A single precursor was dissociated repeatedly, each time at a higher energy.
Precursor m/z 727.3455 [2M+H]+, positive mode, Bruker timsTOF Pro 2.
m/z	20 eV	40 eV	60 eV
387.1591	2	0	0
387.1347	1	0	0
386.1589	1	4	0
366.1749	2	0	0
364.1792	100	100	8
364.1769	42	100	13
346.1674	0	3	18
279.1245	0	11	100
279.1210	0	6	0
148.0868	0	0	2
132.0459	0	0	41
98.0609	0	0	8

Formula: C20H21N5O2
Smiles: c12ncc(C(=O)Nc3cccc(CN4CCCC4=O)c3)cc1c(C)nn2C
